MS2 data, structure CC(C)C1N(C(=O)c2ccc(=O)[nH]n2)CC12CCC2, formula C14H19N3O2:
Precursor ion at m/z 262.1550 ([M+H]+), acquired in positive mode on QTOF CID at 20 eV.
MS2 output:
67.054 7 C5H7+
81.070 32 C6H9+
84.082 20 C5H10N+
123.020 77 C5H3N2O2+
123.118 100 C9H15+
140.046 49 C5H6N3O2+
152.047 60 C6H6N3O2+
152.052 33
166.060 26 C7H8N3O2+
Collision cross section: 156.9
